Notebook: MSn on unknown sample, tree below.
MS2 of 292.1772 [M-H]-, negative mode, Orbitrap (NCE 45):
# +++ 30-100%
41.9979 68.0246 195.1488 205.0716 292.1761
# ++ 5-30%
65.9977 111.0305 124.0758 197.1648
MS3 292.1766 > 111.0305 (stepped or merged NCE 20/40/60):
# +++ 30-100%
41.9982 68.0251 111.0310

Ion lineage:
C14H22N5O2- -(C11H19NO)-> C3H3N4O-
Provide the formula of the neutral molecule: C14H23N5O2
Canonical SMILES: CC(C)C(C)NC(=O)C1CCN(C(=O)c2cn[nH]n2)CC1
